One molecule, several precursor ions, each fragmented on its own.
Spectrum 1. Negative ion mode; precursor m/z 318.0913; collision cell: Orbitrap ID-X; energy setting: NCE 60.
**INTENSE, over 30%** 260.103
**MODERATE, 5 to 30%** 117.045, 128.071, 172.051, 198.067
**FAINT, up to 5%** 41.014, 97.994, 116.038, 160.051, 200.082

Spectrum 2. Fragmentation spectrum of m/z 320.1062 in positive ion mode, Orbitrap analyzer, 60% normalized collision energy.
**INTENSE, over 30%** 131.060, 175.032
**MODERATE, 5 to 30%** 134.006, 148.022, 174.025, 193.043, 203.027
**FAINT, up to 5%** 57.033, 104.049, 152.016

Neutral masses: 319.0986 from 318.0913 as [M-H]-; 319.0989 from 320.1062 as [M+H]+.
Which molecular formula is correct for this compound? C15H17N3O3S
Exercise: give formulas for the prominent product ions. from the [M-H]- precursor, 128.071 C6H10NO2-; 117.045 C7H5N2-; 116.038 C7H4N2-; 97.994 C3H2N2S-
Inferred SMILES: O=C(NCC1COCCO1)c1cccc(Nc2nccs2)c1
